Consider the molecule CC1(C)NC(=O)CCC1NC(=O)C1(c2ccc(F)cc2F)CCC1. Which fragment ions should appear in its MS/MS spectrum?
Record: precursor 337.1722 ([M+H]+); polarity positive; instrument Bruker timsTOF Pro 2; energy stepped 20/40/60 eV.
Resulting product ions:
High [over 30%]: 167.067 [C10H9F2+]	127.036 [C7H5F2+]	337.173 [C18H23F2N2O2+]	126.092 [C7H12NO+]. Mid [5 to 30%]: 139.036 [C8H5F2+]	125.108 [C7H13N2+]	143.118 [C7H15N2O+]	119.029 [C8H4F+].
